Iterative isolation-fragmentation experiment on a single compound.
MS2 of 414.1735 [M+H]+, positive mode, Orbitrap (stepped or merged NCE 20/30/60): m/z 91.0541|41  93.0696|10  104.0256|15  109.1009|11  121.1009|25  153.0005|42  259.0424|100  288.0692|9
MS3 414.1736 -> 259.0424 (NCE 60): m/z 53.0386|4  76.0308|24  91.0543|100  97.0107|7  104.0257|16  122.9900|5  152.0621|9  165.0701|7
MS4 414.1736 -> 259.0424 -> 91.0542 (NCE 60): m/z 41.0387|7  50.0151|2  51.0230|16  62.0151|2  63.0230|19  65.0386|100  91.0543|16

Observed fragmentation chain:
C23H28NO4S+ -(C9H17NO)-> C14H11O3S+ -(C7H4O3S)-> C7H7+
FORMULA: C23H27NO4S
SMILES: CC1(CNC(=O)c2cccc(S(=O)(=O)Cc3ccccc3)c2)CCOC1C1CC1
